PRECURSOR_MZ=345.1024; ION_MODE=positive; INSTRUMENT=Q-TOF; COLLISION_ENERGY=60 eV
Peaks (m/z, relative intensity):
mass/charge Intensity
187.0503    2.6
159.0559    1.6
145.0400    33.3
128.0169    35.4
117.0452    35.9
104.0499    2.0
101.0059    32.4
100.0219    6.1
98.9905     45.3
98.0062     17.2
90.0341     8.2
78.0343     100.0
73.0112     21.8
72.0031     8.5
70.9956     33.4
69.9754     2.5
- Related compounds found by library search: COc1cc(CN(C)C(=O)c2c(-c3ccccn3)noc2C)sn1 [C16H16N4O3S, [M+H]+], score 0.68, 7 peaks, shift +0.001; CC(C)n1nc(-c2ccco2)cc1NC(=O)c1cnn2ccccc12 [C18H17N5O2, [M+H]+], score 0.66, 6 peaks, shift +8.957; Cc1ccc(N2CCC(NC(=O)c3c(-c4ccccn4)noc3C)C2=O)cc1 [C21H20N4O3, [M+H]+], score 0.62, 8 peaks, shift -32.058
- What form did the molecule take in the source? [M+H]+
- neutral_monoisotopic_mass: 344.0943
- Candidate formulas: C17H22Cl2O3 (+1.5 ppm), C16H16N4O3S (+2.4 ppm), C23H17ClO (-4.9 ppm); 94 CHNOPSFCl formulas within 10 ppm
- Chemical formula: C16H16N4O3S
- Note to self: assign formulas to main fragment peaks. 145.0400 C8H5N2O+; 128.0169 C5H6NOS+; 117.0452 C7H5N2+; 98.9905 C4H3OS+; 78.0343 C5H4N+
- Proposed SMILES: COc1nscc1CN(C)C(=O)c1c(-c2ccccn2)noc1C
- Molecule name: N-[(3-methoxy-1,2-thiazol-4-yl)methyl]-N,5-dimethyl-3-(pyridin-2-yl)-1,2-oxazole-4-carboxamide
